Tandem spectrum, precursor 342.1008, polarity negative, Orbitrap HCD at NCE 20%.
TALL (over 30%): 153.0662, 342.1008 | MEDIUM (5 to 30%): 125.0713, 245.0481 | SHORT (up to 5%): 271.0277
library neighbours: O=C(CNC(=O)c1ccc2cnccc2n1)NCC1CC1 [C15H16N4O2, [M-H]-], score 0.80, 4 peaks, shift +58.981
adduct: [M-H]-
neutral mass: 343.1088
formula: C18H18ClN3O2
fragments: 271.0277 C14H8ClN2O2-, 245.0481 C13H10ClN2O-, 153.0662 C7H9N2O2-, 125.0713 C6H9N2O-
smiles: O=C(CNC(=O)c1cncc(-c2ccc(Cl)cc2)c1)NCC1CC1
name: 2-{[5-(4-chlorophenyl)pyridin-3-yl]formamido}-N-(cyclopropylmethyl)acetamide
